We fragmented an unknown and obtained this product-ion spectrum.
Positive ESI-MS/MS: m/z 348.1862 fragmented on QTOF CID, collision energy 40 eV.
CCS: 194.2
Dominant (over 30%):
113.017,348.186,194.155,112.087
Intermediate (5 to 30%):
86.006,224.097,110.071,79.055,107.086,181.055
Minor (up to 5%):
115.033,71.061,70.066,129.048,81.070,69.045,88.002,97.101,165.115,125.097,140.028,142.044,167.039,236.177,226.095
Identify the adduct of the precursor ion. [M+H]+
What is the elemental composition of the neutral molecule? C17H25N5OS
What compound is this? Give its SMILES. Cc1cn2nc(N3CCN(C(=O)CCC4CCCC4)CC3)sc2n1
What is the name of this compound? 3-cyclopentyl-1-(4-{6-methylimidazo[2,1-b][1,3,4]thiadiazol-2-yl}piperazin-1-yl)propan-1-one
